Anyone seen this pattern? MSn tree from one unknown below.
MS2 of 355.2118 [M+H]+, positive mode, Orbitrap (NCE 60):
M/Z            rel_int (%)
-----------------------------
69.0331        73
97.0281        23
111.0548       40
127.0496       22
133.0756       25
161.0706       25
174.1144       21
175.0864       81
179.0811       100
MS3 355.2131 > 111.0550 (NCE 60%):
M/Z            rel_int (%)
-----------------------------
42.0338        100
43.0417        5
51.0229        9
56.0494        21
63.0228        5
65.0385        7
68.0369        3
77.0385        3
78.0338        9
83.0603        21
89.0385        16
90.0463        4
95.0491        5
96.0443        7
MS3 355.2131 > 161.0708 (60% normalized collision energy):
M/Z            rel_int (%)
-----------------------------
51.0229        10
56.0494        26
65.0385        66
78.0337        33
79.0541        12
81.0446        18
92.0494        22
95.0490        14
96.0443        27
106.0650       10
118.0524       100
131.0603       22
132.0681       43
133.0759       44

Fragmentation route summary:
C20H27N4O2+ -(C15H20N2O)-> C5H7N2O+
C20H27N4O2+ -(C11H18N2O)-> C9H9N2O+
1. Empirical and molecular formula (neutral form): C20H26N4O2
2. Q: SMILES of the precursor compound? Cn1ccnc1C1OCCC1C(=O)N1CCCN(c2ccccc2)CC1
